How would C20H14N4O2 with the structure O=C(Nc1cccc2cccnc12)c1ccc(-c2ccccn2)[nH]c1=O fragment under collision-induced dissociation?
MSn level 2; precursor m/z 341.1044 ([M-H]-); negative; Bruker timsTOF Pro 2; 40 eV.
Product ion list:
Abundant, >30%:
143.061 [C9H7N2-] 171.056 [C10H7N2O-]
Less abundant, 5-30%:
144.045 323.094 [C20H11N4O-] 341.105 [C20H13N4O2-]
Low abundance, <5%:
142.054 [C9H6N2-] 170.049 [C10H6N2O-]
Collision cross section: 252.2
